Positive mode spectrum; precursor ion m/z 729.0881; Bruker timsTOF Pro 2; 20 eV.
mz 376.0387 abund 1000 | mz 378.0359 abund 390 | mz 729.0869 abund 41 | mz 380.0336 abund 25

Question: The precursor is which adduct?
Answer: [2M+Na]+
Question: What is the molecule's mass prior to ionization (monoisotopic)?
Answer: 353.0489
Question: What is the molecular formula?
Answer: C16H16ClNO4S
